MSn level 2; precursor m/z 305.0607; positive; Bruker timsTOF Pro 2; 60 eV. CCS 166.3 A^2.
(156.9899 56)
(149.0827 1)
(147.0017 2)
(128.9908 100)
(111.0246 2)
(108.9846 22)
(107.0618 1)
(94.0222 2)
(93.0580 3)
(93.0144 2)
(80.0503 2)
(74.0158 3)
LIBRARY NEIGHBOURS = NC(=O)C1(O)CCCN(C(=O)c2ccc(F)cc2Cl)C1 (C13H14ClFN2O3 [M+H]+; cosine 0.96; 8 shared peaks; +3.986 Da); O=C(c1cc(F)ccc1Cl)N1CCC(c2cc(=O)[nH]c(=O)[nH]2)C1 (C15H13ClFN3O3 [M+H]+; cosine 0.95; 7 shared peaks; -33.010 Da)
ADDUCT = [M+H]+
CANDIDATE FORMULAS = C14H10ClFN4O (+2.3 ppm), C14H12N2O4S (+5.4 ppm), C9H10F2N6O2S (-6.5 ppm), C7H4F4N10 (-7.3 ppm); 73 CHNOPSFCl formulas within 10 ppm
FORMULA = C14H10ClFN4O
PRECURSOR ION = C14H11ClFN4O+
SMILES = Cc1ccn2c(NC(=O)c3cc(F)ccc3Cl)nnc2c1
NAME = 2-chloro-5-fluoro-N-{7-methyl-[1,2,4]triazolo[4,3-a]pyridin-3-yl}benzamide
